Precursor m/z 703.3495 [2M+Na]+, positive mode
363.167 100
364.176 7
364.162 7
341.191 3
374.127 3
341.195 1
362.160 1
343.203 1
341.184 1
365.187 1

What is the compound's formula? C20H24N2O3. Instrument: Bruker timsTOF Pro 2. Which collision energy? 20 eV. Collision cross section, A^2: 269.1.
